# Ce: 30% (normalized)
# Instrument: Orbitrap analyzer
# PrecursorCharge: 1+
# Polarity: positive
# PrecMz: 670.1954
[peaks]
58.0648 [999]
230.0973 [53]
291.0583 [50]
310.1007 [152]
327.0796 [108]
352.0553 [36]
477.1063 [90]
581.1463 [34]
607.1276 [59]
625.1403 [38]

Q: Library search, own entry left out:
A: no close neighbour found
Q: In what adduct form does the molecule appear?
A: [M+H]+
Q: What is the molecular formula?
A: C35H32FN5O4S2
Q: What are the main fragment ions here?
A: 625.1403 C33H26FN4O4S2+; 607.1276 C33H24FN4O3S2+; 327.0796 C17H15N2O3S+; 310.1007 C17H16N3OS+; 58.0648 C3H8N+
Q: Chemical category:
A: Tetrahydroisoquinolines
Q: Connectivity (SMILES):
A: CN(C)CC#Cc1ccc(OCCCc2sc(N3CCc4cccc(C(=O)Nc5nc6ccccc6s5)c4C3)nc2C(=O)O)c(F)c1
